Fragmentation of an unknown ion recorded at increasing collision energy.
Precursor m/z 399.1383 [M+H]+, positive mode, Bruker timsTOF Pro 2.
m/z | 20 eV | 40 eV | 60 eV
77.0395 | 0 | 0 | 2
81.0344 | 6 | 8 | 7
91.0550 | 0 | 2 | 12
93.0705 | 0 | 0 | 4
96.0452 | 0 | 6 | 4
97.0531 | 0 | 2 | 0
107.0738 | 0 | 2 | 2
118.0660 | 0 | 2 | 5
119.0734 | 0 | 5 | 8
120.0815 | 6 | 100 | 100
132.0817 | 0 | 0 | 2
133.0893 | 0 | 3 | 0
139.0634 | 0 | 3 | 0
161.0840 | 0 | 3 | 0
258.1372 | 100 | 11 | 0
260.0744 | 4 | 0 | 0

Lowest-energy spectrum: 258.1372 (C15H18N2O2+) on top. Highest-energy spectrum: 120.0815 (C8H10N+) on top.
Fragments: 258.1372 C15H18N2O2+, 120.0815 C8H10N+, 91.0550 C7H7+
Formula: C21H22N2O4S
Name: N-[(furan-2-yl)methyl]-3-[N-(4-methylphenyl)benzenesulfonamido]propanamide
Smiles: Cc1ccc(N(CCC(=O)NCc2ccco2)S(=O)(=O)c2ccccc2)cc1
